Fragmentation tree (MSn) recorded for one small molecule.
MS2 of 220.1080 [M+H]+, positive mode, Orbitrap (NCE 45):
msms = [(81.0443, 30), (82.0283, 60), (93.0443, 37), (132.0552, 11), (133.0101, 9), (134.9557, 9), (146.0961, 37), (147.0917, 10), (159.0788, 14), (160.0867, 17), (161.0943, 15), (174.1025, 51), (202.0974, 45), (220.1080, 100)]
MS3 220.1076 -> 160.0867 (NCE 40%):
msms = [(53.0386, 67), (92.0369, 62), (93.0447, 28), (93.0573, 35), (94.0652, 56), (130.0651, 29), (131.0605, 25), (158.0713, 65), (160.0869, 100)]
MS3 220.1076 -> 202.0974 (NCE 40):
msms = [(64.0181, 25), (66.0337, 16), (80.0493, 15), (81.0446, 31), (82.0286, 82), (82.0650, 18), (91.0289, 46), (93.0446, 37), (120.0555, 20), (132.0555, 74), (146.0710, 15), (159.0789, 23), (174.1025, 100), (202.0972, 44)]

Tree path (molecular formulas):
C11H14N3O2+ -(C2H4O2)-> C9H10N3+
C11H14N3O2+ -(H2O)-> C11H12N3O+
State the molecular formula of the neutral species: C11H13N3O2
Report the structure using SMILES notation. Cc1ccc(C)n1-c1c(C(=O)O)cnn1C
